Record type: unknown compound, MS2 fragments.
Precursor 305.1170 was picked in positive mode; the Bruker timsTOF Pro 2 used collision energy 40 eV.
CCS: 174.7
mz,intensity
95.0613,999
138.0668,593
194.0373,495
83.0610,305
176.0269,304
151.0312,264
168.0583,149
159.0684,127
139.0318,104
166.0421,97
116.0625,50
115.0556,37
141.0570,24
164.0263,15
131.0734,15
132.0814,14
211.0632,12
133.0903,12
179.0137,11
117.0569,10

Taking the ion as [M+H]+, the neutral mass is 305.1170 - 1.0073 = 304.1097 Da.
Taking C15H17ClN4O from the 53 candidates at 10 ppm (+2.1 ppm error, RDBE 9).
Main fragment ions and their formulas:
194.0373 C10H9ClNO+, loss of C5H9N3
176.0269 C10H7ClN+, loss of C5H11N3O
138.0668 C6H8N3O+, loss of C9H10ClN
95.0613 C5H7N2+, loss of C10H11ClN2O
83.0610 C4H7N2+, loss of C11H11ClN2O
Cleaved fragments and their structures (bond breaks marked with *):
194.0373 *C(=O)N1CCc2cc(Cl)ccc2C1
138.0668 *C(=O)NCc1c[nH]nc1C
95.0613 *Cc1c[nH]nc1C
83.0610 *c1c[nH]nc1C
Correct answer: Cc1n[nH]cc1CNC(=O)N1CCc2cc(Cl)ccc2C1 with formula C15H17ClN4O
